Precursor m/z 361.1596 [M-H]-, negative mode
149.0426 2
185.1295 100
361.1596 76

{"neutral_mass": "362.1664", "formula": "C19H26N2O3S", "fragments": "185.1295 C9H17N2O2-", "smiles": "CCN(CC(=O)O)C1CCN(C(=O)C2SCCc3ccccc32)CC1", "instrument": "Bruker timsTOF Pro 2", "collision_energy": "stepped 20/40/60 eV", "ccs": "193.3"}
